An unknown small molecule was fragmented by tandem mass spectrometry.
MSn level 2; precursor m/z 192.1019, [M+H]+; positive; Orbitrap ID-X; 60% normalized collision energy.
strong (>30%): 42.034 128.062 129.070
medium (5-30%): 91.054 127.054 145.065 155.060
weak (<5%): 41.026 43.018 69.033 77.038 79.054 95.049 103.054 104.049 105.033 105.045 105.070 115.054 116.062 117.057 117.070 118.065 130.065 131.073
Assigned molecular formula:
C11H13NO2
What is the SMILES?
NC1(C(=O)O)CC(c2ccccc2)C1
Identify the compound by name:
1-amino-3-phenylcyclobutane-1-carboxylic acid
